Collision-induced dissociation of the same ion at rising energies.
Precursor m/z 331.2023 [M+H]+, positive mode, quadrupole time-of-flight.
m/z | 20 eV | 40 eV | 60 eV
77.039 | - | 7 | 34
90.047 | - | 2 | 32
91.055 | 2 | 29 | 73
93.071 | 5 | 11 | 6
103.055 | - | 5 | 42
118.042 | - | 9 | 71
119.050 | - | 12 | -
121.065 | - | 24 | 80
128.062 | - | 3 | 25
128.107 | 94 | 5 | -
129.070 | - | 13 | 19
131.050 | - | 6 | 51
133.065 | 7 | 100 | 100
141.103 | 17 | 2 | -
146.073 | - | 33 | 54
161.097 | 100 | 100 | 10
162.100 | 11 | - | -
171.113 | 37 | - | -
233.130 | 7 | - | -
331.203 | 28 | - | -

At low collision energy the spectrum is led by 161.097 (C11H13O+); at high energy, 133.065 (C9H9O+) takes over.
1. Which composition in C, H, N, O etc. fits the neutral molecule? C19H26N2O3
2. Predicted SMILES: C1COC(C=C)C1CNC(=O)NC1(c2cccc(OC)c2)CCC1
3. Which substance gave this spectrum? rac-1-{[(2R,3R)-2-ethenyloxolan-3-yl]methyl}-3-[1-(3-methoxyphenyl)cyclobutyl]urea
